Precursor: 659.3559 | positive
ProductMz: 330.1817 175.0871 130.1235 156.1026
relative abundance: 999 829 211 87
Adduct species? [2M+H]+. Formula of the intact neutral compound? C18H23N3O3. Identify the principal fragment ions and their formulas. 330.1817 C18H24N3O3+, 175.0871 C10H11N2O+, 156.1026 C8H14NO2+, 130.1235 C7H16NO+. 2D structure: C1(CCNC(=O)NCc2cc(=O)[nH]c3ccccc23)CCCCO1. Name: 3-[2-(oxan-2-yl)ethyl]-1-[(2-oxo-1,2-dihydroquinolin-4-yl)methyl]urea. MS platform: Bruker timsTOF Pro 2. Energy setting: 40 eV. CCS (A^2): 252.2.
